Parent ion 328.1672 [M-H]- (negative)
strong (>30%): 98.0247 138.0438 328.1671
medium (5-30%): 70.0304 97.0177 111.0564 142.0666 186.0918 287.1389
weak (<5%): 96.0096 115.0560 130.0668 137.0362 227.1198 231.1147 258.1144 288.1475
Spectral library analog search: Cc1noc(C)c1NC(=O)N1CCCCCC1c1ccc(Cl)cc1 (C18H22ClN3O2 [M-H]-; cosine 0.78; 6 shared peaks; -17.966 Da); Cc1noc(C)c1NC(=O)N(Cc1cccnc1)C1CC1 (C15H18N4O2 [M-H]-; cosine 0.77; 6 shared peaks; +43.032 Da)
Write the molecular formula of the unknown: C18H23N3O3
Give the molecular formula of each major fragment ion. 287.1389 C16H19N2O3-; 138.0438 C6H6N2O2-; 111.0564 C5H7N2O-; 98.0247 C4H4NO2-; 70.0304 C3H4NO-
Present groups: alcohol, urea, benzene ring
Structure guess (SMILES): c1(C)noc(C)c1NC(=O)N(CCCO)C1CCc2ccccc21
MS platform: Bruker timsTOF Pro 2
CE: 20 eV
CCS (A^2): 180.8
